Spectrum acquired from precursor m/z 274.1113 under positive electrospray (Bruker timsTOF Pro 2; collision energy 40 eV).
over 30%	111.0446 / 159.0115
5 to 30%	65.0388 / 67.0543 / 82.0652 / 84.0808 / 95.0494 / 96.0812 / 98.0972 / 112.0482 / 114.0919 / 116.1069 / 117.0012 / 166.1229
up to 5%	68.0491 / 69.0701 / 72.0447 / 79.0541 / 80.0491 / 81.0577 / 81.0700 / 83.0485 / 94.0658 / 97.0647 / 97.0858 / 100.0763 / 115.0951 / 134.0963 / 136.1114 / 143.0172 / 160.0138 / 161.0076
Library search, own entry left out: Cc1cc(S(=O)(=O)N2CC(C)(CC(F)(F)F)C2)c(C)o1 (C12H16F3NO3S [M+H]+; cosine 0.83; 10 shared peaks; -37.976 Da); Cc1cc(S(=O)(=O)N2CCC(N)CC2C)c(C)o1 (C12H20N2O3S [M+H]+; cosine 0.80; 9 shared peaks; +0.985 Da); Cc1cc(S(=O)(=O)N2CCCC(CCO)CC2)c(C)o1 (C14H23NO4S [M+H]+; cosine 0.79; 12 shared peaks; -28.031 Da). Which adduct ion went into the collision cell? [M+H]+. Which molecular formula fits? C12H19NO4S. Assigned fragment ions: 159.0115 C6H7O3S+; 114.0919 C6H12NO+; 96.0812 C6H10N+; 95.0494 C6H7O+; 67.0543 C5H7+. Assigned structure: C1C(C)C(CO)CN1S(=O)(=O)c1cc(C)oc1C.
